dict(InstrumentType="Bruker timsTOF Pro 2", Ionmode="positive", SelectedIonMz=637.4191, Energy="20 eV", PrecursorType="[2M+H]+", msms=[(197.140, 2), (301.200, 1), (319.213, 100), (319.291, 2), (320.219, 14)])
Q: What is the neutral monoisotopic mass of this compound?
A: 318.2056
Q: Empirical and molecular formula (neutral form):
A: C17H26N4O2
Q: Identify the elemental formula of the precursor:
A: C34H53N8O4+
Q: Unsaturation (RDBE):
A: 7
Q: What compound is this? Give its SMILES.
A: Cn1cnnc1C1CC(O)C(CNC(=O)C(C2CC2)C2CC2)C1
